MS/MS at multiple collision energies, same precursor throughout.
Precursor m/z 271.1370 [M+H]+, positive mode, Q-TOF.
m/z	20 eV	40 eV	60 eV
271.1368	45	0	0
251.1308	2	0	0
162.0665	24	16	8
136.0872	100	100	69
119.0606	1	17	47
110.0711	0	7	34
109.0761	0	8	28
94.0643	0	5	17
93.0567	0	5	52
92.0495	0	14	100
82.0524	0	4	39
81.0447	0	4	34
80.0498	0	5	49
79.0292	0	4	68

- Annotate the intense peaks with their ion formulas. 162.0665 C8H8N3O+, 136.0872 C7H10N3+, 119.0606 C7H7N2+, 81.0447 C4H5N2+, 79.0292 C4H3N2+
- Give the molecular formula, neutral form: C12H16F2N4O
- Deduced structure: n1nc(C2CC2)ccc1NC(=O)NC(C)C(C)(F)F
